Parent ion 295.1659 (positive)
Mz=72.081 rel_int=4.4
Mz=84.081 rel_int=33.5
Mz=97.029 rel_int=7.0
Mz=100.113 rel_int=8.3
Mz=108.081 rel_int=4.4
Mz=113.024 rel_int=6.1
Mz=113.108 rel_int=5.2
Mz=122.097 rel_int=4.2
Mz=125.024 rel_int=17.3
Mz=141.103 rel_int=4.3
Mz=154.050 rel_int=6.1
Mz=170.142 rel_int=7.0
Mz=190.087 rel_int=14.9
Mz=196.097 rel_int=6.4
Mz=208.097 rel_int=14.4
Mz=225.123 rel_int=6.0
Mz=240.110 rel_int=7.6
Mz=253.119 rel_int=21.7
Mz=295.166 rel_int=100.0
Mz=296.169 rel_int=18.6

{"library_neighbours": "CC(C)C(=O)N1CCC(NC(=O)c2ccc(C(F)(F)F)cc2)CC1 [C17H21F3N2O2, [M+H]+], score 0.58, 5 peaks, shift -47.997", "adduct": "[M+H]+", "neutral_mass": "294.1580", "candidate_formulas": "C15H22N2O4 (+2.3 ppm), C13H19FN6O (-6.2 ppm), C16H23FN2S (+6.9 ppm), C15H25ClF2O (+8.2 ppm); 21 CHNOPSFCl formulas within 10 ppm", "formula": "C15H22N2O4", "precursor_ion": "C15H23N2O4+", "name": "4-[(5-hydroxy-4-oxo-4H-pyran-2-yl)methyl]-6,6-dimethyl-1-(propan-2-yl)piperazin-2-one", "smiles": "CC(C)N1C(=O)CN(Cc2cc(=O)c(O)co2)CC1(C)C", "instrument": "Bruker timsTOF Pro 2", "collision_energy": "20/40/60 eV combined", "ccs": "173.7"}
